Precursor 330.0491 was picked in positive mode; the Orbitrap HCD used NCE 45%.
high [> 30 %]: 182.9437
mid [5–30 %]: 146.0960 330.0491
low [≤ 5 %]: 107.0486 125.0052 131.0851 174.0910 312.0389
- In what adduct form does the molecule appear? [M+H]+
- From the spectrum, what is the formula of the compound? C17H16BrNO
- Key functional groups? amide, benzene ring, aryl bromide
- Can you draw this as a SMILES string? O=C(Nc1cccc2c1CCCC2)c1ccc(Br)cc1
- Name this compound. 4-bromo-N-(5,6,7,8-tetrahydronaphthalen-1-yl)benzamide
